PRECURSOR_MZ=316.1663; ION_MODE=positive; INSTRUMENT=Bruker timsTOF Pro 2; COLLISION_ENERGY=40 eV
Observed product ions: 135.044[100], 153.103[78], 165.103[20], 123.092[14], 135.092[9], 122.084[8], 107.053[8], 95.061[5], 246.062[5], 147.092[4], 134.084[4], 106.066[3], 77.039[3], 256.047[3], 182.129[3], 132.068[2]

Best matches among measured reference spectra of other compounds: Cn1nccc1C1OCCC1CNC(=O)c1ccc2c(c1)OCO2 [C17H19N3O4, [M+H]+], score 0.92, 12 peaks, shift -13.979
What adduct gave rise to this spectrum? [M+H]+
Possible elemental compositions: C17H21N3O3 (+2.3 ppm), C16H26ClNO3 (-3.5 ppm), C11H22N7O2P (+5.6 ppm), C17H24ClF2N (+7.9 ppm); 34 CHNOPSFCl formulas within 10 ppm
Predicted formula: C17H21N3O3
Fragmentation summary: 165.103 C9H13N2O+, 153.103 C8H13N2O+, 135.092 C8H11N2+, 135.044 C8H7O2+, 123.092 C7H11N2+
Any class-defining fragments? 77.039 = phenyl
What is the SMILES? O1CCC(CNC(=O)c2cc(C)ccc2O)C1c1ccnn1C
